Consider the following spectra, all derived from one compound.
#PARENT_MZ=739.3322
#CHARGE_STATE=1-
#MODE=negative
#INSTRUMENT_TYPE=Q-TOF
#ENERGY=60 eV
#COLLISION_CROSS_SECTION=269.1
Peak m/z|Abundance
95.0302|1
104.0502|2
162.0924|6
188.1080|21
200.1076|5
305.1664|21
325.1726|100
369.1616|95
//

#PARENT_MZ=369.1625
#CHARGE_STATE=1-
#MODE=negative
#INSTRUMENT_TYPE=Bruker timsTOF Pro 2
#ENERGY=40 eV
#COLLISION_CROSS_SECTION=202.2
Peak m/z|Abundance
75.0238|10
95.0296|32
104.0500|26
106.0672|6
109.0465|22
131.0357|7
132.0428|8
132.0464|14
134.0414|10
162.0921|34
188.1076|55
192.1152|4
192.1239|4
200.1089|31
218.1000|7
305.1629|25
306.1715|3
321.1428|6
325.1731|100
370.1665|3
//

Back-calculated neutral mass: 370.1697 from 739.3322 as [2M-H]-, 370.1698 from 369.1625 as [M-H]-.
formula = C21H23FN2O3
fragments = from the [M-H]- precursor, 325.1731 C20H22FN2O-; 188.1076 C12H14NO-; 162.0921 C10H12NO-; 104.0500 C7H6N-; 95.0296 C6H4F-
smiles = O=C(O)c1ccc(CNC(=O)C2CCCN(Cc3cccc(F)c3)C2)cc1
name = 4-[({1-[(3-fluorophenyl)methyl]piperidin-3-yl}formamido)methyl]benzoic acid
